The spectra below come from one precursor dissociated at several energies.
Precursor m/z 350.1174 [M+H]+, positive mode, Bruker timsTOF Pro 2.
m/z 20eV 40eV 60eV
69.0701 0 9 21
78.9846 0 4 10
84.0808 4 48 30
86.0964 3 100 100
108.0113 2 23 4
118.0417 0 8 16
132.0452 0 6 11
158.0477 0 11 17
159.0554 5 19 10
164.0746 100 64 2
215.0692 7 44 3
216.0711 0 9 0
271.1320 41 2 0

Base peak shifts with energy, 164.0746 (C6H14NO2S+) first, then 86.0964 (C5H12N+) at the top of the ramp.
Fragments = 271.1320 C15H17N3O2+; 164.0746 C6H14NO2S+; 159.0554 C9H7N2O+; 108.0113 C2H6NO2S+; 86.0964 C5H12N+; 84.0808 C5H10N+; 69.0701 C5H9+
Formula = C16H19N3O4S
Smiles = CC(C)(C)C(NS(C)(=O)=O)c1nc(-c2cc3ccccc3o2)no1
